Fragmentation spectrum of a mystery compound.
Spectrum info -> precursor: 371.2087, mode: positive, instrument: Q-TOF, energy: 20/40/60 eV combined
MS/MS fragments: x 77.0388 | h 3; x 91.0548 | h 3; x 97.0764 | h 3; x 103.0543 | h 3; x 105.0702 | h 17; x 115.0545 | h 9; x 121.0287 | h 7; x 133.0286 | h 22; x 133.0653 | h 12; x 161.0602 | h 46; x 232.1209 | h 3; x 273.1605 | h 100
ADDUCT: [M+H]+
PRECURSOR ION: C20H27N4O3+
FRAGMENTS: 273.1605 C16H21N2O2+, 161.0602 C10H9O2+, 133.0653 C9H9O+, 133.0286 C8H5O2+, 105.0702 C8H9+
DIAGNOSTIC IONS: 77.0388 = phenyl
FORMULA: C20H26N4O3
SMILES: C=CCOc1ccccc1C(=O)N1CCN(C(C)c2nc(CC)no2)CC1
NAME: 1-[1-(3-ethyl-1,2,4-oxadiazol-5-yl)ethyl]-4-[2-(prop-2-en-1-yloxy)benzoyl]piperazine
